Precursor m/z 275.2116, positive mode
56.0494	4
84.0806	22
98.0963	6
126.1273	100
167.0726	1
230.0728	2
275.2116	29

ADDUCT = [M+H]+
FORMULA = C17H26N2O
PRECURSOR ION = C17H27N2O+
DIAGNOSTIC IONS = 84.0806 = tetrahydropyridinium (piperidine type)
NAME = Ropivacaine
SMILES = C(CC)N1CCCCC1C(=O)Nc1c(C)cccc1C
INSTRUMENT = Orbitrap ID-X
COLLISION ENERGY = merged NCE 20/30/60
